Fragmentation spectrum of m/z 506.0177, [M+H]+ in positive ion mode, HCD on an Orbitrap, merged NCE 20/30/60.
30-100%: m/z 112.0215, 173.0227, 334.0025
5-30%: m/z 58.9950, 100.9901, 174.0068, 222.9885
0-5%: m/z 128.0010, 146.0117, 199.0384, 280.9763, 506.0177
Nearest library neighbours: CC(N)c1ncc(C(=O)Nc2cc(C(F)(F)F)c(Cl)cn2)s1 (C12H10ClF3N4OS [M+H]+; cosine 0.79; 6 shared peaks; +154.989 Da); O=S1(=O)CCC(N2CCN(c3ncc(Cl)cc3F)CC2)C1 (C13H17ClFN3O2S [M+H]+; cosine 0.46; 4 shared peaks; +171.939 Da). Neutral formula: C17H12Cl2F3N7O2S. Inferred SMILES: CC(NC(=O)c1ncnc(N)c1Cl)c1ncc(C(=O)Nc2cc(C(F)(F)F)c(Cl)cn2)s1.
